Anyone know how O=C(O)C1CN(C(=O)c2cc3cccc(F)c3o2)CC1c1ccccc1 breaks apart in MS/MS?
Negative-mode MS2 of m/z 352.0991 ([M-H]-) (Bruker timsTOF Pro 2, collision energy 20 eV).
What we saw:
117.0715 8 C9H9-
135.0251 100 C8H4FO-
178.0314 20 C9H5FNO2-
308.1095 37 C19H15FNO2-
352.1002 74 C20H15FNO4-
